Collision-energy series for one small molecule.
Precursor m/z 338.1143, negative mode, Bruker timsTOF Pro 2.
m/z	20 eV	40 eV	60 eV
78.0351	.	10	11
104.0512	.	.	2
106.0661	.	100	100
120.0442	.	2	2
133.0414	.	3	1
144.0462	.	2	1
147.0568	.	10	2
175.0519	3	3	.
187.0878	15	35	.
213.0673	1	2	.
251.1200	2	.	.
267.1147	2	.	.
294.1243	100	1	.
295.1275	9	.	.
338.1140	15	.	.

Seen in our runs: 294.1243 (C17H16N3O2-) tops the low-energy scan, 106.0661 (C7H8N-) tops the high-energy scan.
ADDUCT: [M-H]-
FRAGMENTS: 294.1243 C17H16N3O2-, 187.0878 C11H11N2O-, 147.0568 C8H7N2O-, 106.0661 C7H8N-, 78.0351 C5H4N-
FORMULA: C18H17N3O4
SMILES: Cc1ccc(N2CCC(NC(=O)c3ccc(C(=O)O)nc3)C2=O)cc1
